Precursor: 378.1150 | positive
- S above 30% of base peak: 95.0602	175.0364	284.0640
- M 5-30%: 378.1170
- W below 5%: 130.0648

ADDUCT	[M]+
CANDIDATE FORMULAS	C12H26Cl2FN4O2P (+0.3 ppm), C15H21F3N4S2 (-1.1 ppm), C20H18N4O2S (+1.3 ppm); 69 CHNOPSFCl formulas within 5 ppm
FORMULA	C20H18N4O2S
PRECURSOR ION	C20H18N4O2S+
FRAGMENTS	95.0602 C5H7N2+
INSTRUMENT	Orbitrap ID-X
COLLISION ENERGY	NCE 30%
